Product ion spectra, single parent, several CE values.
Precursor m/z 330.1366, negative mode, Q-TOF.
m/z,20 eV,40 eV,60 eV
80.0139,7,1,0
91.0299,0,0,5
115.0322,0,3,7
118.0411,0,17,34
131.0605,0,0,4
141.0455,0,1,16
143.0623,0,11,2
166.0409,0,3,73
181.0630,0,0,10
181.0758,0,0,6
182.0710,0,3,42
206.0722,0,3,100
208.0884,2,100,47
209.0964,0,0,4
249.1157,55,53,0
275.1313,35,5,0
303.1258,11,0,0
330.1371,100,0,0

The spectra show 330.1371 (C19H16N5O-) as the strongest signal at low energy, with 206.0722 (C13H8N3-) taking its place at high energy.
- What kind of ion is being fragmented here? [M-H]-
- Fragment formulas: 303.1258 C18H15N4O-, 249.1157 C15H13N4-, 206.0722 C13H8N3-, 182.0710 C11H8N3-
- Which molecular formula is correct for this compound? C19H17N5O
- Proposed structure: C#CCNC(=O)c1cc(C2CC2)nc2c1c(C)nn2-c1ccccn1
